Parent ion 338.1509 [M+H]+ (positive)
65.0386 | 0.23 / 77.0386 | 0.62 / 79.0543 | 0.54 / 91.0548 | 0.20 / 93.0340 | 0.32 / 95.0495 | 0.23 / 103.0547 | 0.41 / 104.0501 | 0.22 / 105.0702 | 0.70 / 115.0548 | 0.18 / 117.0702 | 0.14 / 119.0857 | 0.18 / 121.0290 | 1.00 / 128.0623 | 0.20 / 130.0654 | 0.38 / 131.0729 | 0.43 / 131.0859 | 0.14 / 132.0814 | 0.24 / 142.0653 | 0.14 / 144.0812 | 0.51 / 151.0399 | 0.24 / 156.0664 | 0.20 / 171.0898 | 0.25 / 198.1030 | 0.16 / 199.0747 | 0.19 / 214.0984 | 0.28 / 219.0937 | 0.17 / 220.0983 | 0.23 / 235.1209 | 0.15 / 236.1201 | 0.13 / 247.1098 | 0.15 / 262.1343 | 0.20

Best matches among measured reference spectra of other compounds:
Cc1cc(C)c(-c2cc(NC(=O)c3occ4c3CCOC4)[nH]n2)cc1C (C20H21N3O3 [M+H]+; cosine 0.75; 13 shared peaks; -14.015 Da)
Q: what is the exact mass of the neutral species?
337.1426
What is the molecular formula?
C19H19N3O3
Assign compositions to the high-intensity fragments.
121.0290 C7H5O2+, 105.0702 C8H9+, 77.0386 C6H5+
What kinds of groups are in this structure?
amide, benzene ring, furan, pyrazole
Canonical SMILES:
Cc1cc(C)cc(-c2cc(NC(=O)c3occ4c3CCOC4)[nH]n2)c1
Which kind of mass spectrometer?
Bruker timsTOF Pro 2
Collision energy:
60 eV
Collision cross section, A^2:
190.3
